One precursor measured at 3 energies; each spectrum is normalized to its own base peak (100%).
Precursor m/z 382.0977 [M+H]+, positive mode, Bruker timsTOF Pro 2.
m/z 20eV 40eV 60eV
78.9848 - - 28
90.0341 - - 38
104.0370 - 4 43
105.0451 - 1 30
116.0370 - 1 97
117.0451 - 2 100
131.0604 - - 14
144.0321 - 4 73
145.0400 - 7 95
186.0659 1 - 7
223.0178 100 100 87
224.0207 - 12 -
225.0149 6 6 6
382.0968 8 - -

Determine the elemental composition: C18H15N5O3S
Title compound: 3-methanesulfonyl-N-[3-(1H-pyrazol-4-yl)phenyl]imidazo[1,5-a]pyridine-1-carboxamide
Any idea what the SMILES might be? CS(=O)(=O)c1nc(C(=O)Nc2cccc(-c3cn[nH]c3)c2)c2ccccn12
